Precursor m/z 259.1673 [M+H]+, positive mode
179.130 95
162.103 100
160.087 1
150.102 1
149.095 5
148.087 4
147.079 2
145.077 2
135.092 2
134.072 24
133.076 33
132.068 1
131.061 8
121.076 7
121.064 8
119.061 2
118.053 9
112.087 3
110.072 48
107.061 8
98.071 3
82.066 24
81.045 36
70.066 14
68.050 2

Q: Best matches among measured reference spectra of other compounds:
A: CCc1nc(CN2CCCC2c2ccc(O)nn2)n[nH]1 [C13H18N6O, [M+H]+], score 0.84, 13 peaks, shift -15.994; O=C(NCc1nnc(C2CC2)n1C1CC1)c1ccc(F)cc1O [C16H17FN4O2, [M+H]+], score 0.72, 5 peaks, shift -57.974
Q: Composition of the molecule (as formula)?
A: C13H18N6
Q: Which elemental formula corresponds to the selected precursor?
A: C13H19N6+
Q: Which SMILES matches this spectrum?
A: C(C)c1nc(CN2CCCC2c2ncccn2)n[nH]1
Q: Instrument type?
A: Bruker timsTOF Pro 2
Q: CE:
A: 40 eV
Q: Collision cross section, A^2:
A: 159.7
